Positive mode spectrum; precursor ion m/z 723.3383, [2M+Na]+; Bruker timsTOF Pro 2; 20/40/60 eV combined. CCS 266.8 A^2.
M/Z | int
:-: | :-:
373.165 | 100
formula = C20H22N4O2
